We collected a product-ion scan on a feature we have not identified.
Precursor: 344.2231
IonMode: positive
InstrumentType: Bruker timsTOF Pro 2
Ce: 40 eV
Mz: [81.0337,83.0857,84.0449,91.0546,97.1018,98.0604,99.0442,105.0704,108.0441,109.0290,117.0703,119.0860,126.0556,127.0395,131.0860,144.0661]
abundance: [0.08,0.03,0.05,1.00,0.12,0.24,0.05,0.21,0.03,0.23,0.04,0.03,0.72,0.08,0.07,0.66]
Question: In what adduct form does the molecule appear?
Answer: [M+H]+
Question: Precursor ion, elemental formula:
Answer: C21H30NO3+
Question: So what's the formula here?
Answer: C21H29NO3
Question: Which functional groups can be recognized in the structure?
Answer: lactone, amide, benzene ring
Question: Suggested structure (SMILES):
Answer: O=C(CC1COC(=O)C1)NC(Cc1ccccc1)CC1CCCCC1
